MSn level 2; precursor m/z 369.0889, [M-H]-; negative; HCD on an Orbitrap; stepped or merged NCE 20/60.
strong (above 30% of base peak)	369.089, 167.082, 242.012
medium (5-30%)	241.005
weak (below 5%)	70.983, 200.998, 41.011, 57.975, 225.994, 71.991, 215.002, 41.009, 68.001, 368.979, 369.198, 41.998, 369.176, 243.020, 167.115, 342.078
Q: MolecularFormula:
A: C17H17F3N2O2S
Q: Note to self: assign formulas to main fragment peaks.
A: 241.005 C10H4F3N2S-
Q: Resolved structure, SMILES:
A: C1(C)(C(=O)Nc2nc(-c3cccc(C(F)(F)F)c3)cs2)CCOCC1
